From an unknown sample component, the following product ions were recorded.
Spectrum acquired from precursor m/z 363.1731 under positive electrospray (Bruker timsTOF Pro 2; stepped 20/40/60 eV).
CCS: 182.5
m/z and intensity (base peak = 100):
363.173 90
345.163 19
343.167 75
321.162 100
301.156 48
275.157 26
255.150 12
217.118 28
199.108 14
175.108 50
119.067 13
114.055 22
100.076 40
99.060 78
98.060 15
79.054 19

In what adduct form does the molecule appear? [M+H]+. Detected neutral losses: FH (hydrogen fluoride) to 343.167; C2H2O (ketene) to 321.162. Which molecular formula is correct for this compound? C16H24F2N2O5. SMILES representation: FC1(F)CCC(C(=O)N2CCOC(CN(CC(=O)O)C(C)=O)C2)CC1.
